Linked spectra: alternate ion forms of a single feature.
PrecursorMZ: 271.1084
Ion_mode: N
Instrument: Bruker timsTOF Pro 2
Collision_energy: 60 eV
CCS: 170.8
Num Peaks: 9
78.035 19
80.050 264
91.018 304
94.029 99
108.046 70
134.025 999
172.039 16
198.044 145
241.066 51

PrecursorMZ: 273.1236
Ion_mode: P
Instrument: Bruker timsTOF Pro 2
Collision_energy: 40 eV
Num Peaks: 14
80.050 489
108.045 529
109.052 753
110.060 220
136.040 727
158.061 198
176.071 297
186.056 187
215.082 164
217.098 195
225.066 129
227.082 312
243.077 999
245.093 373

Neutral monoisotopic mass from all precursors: 272.1157 from 271.1084 as [M-H]-, 272.1163 from 273.1236 as [M+H]+.
{"formula": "C15H16N2O3", "fragments": "from the [M+H]+ precursor, 243.077 C13H11N2O3+; 136.040 C7H6NO2+; 109.052 C6H7NO+; 108.045 C6H6NO+; 80.050 C5H6N+", "smiles": "CCOc1cccc(NC(=O)c2ccn(C)c(=O)c2)c1", "name": "N-(3-ethoxyphenyl)-1-methyl-2-oxo-1,2-dihydropyridine-4-carboxamide"}
